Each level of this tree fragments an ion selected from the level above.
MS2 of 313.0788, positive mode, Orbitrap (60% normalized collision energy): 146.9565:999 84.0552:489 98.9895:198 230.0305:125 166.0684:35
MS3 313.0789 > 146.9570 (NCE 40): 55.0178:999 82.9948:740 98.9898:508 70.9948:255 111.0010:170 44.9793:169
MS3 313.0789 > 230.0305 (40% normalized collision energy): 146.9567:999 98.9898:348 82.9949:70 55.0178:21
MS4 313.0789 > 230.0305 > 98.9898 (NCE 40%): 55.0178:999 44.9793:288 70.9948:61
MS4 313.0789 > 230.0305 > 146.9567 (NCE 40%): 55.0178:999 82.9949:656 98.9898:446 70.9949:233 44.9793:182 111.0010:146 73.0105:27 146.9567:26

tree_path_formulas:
C12H17N4O2S2+ -(C8H14N4)-> C4H3O2S2+
C12H17N4O2S2+ -(C3H5N3)-> C9H12NO2S2+ -(C5H9N)-> C4H3O2S2+
- Adduct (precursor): [M+H]+
- What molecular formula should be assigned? C12H16N4O2S2
- What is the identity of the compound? 2-(4-METHYL-4H-1,2,4-TRIAZOL-3-YL)-1-(THIOPHENE-2-SULFONYL)PIPERIDINE
- In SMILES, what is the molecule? Cn1cnnc1C1CCCCN1S(=O)(=O)c1cccs1
